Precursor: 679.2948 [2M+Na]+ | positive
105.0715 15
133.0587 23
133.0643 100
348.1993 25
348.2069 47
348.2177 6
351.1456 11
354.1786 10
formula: C17H20N4O3
rdbe: 10
smiles: COC(=O)NC1(C(=O)Nc2ccc(-c3cc[nH]n3)cc2)CCCC1
instrument: Bruker timsTOF Pro 2
collision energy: 60 eV
ccs: 264.7
